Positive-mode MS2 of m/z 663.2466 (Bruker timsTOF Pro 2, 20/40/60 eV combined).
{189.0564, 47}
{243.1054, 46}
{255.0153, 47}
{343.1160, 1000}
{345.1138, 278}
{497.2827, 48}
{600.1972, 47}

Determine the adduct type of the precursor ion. [2M+Na]+
From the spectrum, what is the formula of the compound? C17H21ClN2O2
